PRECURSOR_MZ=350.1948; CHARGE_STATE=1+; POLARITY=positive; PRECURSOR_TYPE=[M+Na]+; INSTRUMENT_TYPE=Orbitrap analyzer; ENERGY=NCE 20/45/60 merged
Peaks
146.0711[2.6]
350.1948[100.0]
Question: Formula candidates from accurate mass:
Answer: C18H33NS2 (+0.4 ppm), C18H25N5O (-1.0 ppm), C15H31F2NO2S (+3.7 ppm); 9 CHNOPSFCl formulas within 5 ppm
Question: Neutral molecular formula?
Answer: C18H25N5O
Question: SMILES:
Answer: CC(C)(C)C(=O)N1CCC(Cn2cc(-c3ccccn3)nn2)CC1
